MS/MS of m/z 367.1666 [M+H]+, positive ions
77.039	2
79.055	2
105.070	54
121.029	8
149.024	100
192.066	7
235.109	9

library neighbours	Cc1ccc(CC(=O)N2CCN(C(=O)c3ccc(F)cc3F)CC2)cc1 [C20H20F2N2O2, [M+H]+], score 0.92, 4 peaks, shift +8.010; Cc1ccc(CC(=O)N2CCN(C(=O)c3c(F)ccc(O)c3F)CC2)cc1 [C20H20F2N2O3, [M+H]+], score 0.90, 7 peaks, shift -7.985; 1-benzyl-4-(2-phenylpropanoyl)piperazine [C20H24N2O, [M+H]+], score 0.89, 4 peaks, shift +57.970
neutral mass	366.1580
formula	C21H22N2O4
fragments	235.109 C12H15N2O3+, 149.024 C8H5O3+, 105.070 C8H9+
diagnostic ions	77.039 = phenyl
smiles	Cc1ccccc1CC(=O)N1CCN(C(=O)c2ccc(C(=O)O)cc2)CC1
name	4-{4-[2-(2-methylphenyl)acetyl]piperazine-1-carbonyl}benzoic acid
instrument	Bruker timsTOF Pro 2
collision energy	40 eV
